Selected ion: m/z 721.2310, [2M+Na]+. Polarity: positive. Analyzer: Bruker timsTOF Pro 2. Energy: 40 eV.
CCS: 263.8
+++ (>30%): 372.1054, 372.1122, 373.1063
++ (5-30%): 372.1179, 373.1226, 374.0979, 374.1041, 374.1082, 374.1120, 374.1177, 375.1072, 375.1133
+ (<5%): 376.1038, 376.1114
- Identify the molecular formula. C17H20ClN3O3
